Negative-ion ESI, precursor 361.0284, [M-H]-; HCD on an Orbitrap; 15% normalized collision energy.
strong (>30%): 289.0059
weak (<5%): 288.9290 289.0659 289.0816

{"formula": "C18H12ClFO5", "precursor_ion": "C18H11ClFO5-", "smiles": "CC(Oc1ccc2c(-c3ccc(F)cc3Cl)cc(=O)oc2c1)C(=O)O"}
